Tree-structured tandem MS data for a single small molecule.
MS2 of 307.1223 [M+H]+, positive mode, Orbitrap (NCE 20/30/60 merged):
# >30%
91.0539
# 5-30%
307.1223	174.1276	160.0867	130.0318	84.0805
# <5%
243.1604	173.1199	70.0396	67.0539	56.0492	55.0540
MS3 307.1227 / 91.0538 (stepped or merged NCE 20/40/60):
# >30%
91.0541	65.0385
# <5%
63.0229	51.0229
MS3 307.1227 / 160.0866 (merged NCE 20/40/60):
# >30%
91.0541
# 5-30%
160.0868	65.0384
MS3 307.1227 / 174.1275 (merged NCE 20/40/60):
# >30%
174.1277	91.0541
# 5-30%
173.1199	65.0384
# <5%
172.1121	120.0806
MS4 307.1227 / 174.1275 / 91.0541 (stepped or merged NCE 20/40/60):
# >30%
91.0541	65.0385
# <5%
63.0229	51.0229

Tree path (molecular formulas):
C14H19N4O2S+, minus C7H12N4O2S gives C7H7+
Provide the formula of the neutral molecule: C14H18N4O2S. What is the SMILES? O=S(=O)(Cc1ccccc1)N1CCC(n2ccnn2)CC1. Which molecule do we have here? 1-(benzylsulfonyl)-4-(1H-1,2,3-triazol-1-yl)piperidine.
